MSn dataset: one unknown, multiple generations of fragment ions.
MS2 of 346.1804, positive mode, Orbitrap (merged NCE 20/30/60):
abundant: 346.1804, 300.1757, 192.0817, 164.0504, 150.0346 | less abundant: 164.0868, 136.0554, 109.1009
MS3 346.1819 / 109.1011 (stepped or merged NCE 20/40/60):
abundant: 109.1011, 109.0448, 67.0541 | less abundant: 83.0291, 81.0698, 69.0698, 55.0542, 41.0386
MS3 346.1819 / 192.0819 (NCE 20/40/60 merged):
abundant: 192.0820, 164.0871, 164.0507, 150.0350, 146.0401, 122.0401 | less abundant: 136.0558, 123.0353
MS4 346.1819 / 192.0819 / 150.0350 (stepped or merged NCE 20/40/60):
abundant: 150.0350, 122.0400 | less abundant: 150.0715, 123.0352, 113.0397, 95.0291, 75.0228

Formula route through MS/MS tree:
C20H25FNO3+, minus C12H12FNO3 gives C8H13+
C20H25FNO3+, minus C9H14O2 gives C11H11FNO+, minus C3H6 gives C8H5FNO+
Ion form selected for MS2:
[M+H]+
Determine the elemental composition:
C20H24FNO3
Structure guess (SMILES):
C(=O)(N1c2ccc(F)cc2CCC1C)C12CCC(C)(C(=O)O1)C2(C)C
Proper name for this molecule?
1-[(6-fluoro-2-methyl-3,4-dihydro-1(2H)-quinolinyl)carbonyl]-4,7,7-trimethyl-2-oxabicyclo[2.2.1]heptan-3-one
